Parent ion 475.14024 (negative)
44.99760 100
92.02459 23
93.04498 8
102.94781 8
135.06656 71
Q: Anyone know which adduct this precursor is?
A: [M+HCOO]-
Q: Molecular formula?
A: C19H22N6O4S
Q: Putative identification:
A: N-(3,4-DIMETHOXYPHENYL)-2-[3-OXO-7-(THIOMORPHOLIN-4-YL)-2H,3H-[1,2,4]TRIAZOLO[4,3-A]PYRIMIDIN-2-YL]ACETAMIDE
Q: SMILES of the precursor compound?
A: COc1ccc(NC(=O)Cn2nc3nc(N4CCSCC4)ccn3c2=O)cc1OC
Q: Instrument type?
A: Orbitrap ID-X
Q: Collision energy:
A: NCE 60%
